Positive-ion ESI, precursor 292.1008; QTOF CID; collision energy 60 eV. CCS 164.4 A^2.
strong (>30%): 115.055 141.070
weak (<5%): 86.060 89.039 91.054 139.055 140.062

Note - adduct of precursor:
[M+H]+
What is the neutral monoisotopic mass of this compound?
291.0929
Chemical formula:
C15H17NO3S
Number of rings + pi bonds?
8
Which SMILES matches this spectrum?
Cc1ccc2cc(S(=O)(=O)N3CCOCC3)ccc2c1
